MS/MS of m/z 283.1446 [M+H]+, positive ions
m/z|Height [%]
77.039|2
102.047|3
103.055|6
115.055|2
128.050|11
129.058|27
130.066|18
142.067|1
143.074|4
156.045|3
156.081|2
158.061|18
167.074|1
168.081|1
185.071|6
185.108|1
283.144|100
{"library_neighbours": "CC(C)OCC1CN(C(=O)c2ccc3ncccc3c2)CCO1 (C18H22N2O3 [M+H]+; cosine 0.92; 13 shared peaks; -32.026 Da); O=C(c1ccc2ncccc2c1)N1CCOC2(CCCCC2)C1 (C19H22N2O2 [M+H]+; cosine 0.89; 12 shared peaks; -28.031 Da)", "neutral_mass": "282.1368", "candidate_formulas": "C12H21F3N2S (-1.5 ppm), C17H18N2O2 (+1.8 ppm), C15H23O3P (-4.1 ppm); 22 CHNOPSFCl formulas within 10 ppm", "formula": "C17H18N2O2", "fragments": "185.071 C11H9N2O+, 158.061 C10H8NO+, 130.066 C9H8N+, 129.058 C9H7N+, 128.050 C9H6N+", "groups": "amide; benzene ring; pyridine; morpholine", "smiles": "O=C(c1cncc2ccccc12)N1CCOC(C2CC2)C1", "instrument": "Bruker timsTOF Pro 2", "collision_energy": "stepped 20/40/60 eV", "ccs": "170.8"}
